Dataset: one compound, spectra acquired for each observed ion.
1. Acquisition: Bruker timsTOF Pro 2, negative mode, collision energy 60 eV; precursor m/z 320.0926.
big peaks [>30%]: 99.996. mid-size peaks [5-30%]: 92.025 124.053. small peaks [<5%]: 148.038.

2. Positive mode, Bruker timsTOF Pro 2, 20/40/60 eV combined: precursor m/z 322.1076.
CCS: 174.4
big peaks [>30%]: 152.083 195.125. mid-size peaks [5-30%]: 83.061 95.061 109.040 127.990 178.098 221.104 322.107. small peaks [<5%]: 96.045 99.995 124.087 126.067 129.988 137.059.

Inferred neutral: 321.0999 from 320.0926 as [M-H]-, 321.1003 from 322.1076 as [M+H]+
Question: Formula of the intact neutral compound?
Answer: C14H16ClN5O2
Question: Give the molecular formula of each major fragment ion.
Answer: from the [M-H]- precursor, 99.996 C4H3ClN-; 92.025 C4H2N3-
Question: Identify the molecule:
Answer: 2-[4-(4-chloro-1H-pyrrole-2-carbonyl)piperazin-1-yl]-4-methoxypyrimidine
Question: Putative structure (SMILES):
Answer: COc1ccnc(N2CCN(C(=O)c3cc(Cl)c[nH]3)CC2)n1
